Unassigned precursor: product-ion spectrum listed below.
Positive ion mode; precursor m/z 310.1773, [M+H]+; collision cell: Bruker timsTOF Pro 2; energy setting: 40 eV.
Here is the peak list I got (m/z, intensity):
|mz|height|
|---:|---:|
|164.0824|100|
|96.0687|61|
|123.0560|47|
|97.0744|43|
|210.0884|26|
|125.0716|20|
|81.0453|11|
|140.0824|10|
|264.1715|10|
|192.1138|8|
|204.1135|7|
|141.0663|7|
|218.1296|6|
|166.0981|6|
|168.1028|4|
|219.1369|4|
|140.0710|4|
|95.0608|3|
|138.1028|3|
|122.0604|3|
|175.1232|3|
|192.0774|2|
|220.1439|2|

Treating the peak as [M+H]+ leaves a neutral of 310.1773 - 1.0073 = 309.1700 Da.
Within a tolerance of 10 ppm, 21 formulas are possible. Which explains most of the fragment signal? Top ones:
C15H23N3O4 +3.8 ppm, 89%
C13H20FN7O -4.2 ppm, 76%
C15H24ClN5 -6.5 ppm, 64%
C9H24N7O3P +7.1 ppm, 39%
C10H21F2N7O2 -7.9 ppm, 39%
Evidence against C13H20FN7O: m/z 168.1028 is matched only by C9H14NO2+ from C15H23N3O4.
Highest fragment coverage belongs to C15H23N3O4, which deviates by +3.8 ppm and has RDBE 6.
So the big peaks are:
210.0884 C9H12N3O3+, loss of C6H12O
164.0824 C8H10N3O+, loss of C7H14O3
123.0560 C6H7N2O+, loss of C9H17NO3
97.0744 C5H9N2+, loss of C10H15NO4
96.0687 C5H8N2+, loss of C10H16NO4
It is 1-(1,3-dimethyl-1H-pyrazole-5-amido)-3-ethoxy-2,2-dimethylcyclobutane-1-carboxylic acid, C15H23N3O4; SMILES string CCOC1CC(NC(=O)c2cc(C)nn2C)(C(=O)O)C1(C)C.
